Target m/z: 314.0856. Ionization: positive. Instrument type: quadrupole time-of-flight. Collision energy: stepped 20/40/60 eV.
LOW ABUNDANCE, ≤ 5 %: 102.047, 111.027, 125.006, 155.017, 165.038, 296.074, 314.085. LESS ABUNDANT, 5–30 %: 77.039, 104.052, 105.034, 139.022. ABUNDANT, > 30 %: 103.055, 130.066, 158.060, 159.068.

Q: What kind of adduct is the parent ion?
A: [M+H]+
Q: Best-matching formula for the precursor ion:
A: C17H16NO3S+
Q: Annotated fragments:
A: 159.068 C10H9NO+; 158.060 C10H8NO+; 130.066 C9H8N+
Q: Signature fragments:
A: 77.039 = phenyl
Q: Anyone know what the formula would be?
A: C17H15NO3S
Q: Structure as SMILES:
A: c1cccc(S(=O)Cc2coc(-c3ccccc3)n2)c1OC
Q: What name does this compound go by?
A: 4-[(2-methoxybenzenesulfinyl)methyl]-2-phenyl-1,3-oxazole
